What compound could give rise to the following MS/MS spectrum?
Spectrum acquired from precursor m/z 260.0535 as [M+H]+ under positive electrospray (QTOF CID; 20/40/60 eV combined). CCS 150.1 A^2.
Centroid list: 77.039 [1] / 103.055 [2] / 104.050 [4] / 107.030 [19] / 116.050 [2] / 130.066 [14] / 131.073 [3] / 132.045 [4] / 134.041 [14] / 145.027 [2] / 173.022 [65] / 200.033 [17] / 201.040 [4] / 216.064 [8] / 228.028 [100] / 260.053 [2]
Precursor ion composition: C11H9F3NO3+. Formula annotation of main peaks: 228.028 C10H5F3NO2+, 216.064 C10H9F3NO+, 200.033 C9H5F3NO+. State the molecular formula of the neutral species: C11H8F3NO3. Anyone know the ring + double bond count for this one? 7. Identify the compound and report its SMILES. C(F)(F)(F)Oc1cccc2[nH]c(C(=O)OC)cc12.
